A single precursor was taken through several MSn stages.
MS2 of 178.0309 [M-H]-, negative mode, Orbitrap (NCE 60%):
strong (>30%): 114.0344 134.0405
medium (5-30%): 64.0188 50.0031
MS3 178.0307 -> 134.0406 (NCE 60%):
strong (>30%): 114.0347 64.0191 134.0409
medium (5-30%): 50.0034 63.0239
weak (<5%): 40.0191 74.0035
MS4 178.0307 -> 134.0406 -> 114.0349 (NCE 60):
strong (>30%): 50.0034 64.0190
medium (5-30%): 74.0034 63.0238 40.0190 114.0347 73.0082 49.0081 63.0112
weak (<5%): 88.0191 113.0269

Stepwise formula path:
C9H5FNO2- -(CO2)-> C8H5FN- -(FH)-> C8H4N-
1. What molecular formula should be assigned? C9H6FNO2
2. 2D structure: O=C(O)c1cc2cc(F)ccc2[nH]1
3. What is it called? 5-Fluoroindole-2-carboxylic acid
